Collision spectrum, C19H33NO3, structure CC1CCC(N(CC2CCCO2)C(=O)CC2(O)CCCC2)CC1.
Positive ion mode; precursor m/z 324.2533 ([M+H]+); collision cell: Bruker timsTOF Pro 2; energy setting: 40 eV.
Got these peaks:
Intense (above 30% of base peak): [81.0699 85.0649 102.0917 198.1861]
Moderate (5-30%): [67.0544 84.0807 97.1015 100.0758 109.0653 128.0711 210.1487 306.2438]
CCS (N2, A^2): 181.3
